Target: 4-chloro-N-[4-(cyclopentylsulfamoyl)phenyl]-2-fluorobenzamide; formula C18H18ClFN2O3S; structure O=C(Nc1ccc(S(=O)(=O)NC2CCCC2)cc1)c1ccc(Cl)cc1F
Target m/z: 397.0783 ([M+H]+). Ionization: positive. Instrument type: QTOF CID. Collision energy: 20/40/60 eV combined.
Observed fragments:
Abundant: [156.986	248.028 [C13H8ClFNO+]	311.990 [C13H8ClFNO3S+]	329.017 [C13H11ClFN2O3S+]]
Less abundant: [65.039 [C5H5+]	93.034	185.065	250.042]
Ion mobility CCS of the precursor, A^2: 197.9
